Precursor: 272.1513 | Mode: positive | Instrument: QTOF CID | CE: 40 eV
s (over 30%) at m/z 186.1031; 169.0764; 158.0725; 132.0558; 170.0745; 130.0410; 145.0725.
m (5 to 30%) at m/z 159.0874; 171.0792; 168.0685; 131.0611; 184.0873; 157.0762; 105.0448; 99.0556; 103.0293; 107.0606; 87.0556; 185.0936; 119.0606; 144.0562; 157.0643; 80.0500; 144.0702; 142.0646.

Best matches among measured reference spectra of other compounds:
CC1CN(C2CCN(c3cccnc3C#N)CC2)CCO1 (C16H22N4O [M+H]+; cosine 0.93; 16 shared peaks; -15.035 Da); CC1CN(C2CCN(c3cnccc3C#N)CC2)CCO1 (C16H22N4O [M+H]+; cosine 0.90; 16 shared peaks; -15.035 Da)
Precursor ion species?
[M+H]+
Mass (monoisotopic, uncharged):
271.1433
Formula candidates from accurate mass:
C6H19ClFN9 (+1.6 ppm), C11H18FN5O2 (-1.6 ppm), C14H17N5O (+2.6 ppm); 14 CHNOPSFCl formulas within 10 ppm
Formula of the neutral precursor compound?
C14H17N5O
Annotation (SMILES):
N#Cc1ncccc1N1CCCC(N2CCNC2=O)C1
